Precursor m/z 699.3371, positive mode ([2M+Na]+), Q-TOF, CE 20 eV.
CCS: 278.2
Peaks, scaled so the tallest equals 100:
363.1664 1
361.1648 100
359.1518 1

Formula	C19H22N4O2
